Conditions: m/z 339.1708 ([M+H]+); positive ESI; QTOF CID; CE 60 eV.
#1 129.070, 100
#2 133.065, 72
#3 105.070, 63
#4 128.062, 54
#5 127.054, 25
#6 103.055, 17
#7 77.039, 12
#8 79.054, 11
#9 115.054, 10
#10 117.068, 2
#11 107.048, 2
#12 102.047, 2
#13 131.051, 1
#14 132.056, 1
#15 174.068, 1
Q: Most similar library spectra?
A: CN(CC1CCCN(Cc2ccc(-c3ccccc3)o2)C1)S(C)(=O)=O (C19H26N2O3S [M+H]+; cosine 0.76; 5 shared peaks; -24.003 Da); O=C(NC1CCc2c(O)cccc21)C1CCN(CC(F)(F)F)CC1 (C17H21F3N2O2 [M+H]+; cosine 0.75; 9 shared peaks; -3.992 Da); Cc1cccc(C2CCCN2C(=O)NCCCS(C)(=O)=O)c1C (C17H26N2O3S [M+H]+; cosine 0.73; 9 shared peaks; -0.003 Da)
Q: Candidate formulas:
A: C20H22N2O3 (+1.4 ppm), C15H23ClN6O (+4.0 ppm), C14H24F2N2O5 (-5.3 ppm), C13H27N2O6P (+8.4 ppm); 45 CHNOPSFCl formulas within 10 ppm
Q: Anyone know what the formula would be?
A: C20H22N2O3
Q: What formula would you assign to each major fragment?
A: 133.065 C9H9O+, 129.070 C10H9+, 128.062 C10H8+, 127.054 C10H7+, 105.070 C8H9+
Q: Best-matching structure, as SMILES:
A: O=C(NCC1(O)Cc2ccccc2C1)NC1CCc2c(O)cccc21
